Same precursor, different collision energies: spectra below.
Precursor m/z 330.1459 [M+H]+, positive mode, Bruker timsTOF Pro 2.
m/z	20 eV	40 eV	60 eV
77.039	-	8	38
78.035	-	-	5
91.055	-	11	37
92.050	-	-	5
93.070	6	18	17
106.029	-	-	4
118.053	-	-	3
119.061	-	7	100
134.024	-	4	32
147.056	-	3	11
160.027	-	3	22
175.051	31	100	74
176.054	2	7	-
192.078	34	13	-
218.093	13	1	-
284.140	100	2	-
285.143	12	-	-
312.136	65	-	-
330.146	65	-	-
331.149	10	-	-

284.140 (C16H18N3O2+) is most intense at low collision energy but is overtaken by 119.061 (C7H7N2+) at high collision energy.
Best-fit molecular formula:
C17H19N3O4
Can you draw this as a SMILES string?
Cn1cc(-c2ccoc2C(=O)NC2CC3CC(C(=O)O)CC32)cn1
